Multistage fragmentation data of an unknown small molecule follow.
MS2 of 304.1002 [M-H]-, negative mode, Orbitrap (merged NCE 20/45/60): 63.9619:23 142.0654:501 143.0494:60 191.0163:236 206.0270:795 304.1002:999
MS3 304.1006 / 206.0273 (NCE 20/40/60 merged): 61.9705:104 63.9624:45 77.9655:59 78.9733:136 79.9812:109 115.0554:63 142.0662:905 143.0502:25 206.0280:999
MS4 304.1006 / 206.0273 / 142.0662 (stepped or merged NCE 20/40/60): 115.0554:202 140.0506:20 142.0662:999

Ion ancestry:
C16H18NO3S-, minus C6H10O gives C10H8NO2S-
FORMULA	C16H19NO3S
SMILES	C1CCCC1(O)CNS(=O)(=O)c1ccc2ccccc2c1
